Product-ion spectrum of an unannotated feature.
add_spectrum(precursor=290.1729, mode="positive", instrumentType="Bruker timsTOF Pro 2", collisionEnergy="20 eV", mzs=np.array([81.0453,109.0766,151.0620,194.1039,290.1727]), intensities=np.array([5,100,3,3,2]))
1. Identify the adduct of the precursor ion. [M+H]+
2. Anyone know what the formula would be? C13H19N7O
3. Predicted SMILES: CCn1cc(CN(C)C(=O)c2nc3n(n2)CCCN3)cn1
